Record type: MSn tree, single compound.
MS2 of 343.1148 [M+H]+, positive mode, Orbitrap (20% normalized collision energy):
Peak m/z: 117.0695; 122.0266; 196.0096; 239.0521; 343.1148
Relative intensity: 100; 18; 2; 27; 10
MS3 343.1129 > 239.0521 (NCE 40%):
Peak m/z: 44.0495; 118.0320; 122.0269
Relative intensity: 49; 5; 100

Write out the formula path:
C15H23N2O3S2+ -(C8H8)-> C7H15N2O3S2+
FORMULA	C15H22N2O3S2
SMILES	CN(CC(=O)N1CCSC(c2ccccc2)CC1)S(C)(=O)=O
